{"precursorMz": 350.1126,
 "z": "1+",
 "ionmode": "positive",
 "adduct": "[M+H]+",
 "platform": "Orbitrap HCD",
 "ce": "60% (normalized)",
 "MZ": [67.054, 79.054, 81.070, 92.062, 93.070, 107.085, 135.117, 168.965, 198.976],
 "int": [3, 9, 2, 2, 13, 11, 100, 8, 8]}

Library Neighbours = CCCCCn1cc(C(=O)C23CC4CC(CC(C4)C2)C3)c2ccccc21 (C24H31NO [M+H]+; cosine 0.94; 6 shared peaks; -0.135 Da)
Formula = C18H24BrNO
Precursor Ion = C18H25BrNO+
Fragments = 198.976 C8H8BrO+; 135.117 C10H15+; 107.085 C8H11+; 93.070 C7H9+; 79.054 C6H7+
Groups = methoxy, secondary amine, benzene ring, aryl bromide
Name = ABMA
Smiles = COc1ccc(Br)cc1CNC12CC3CC(CC(C3)C1)C2
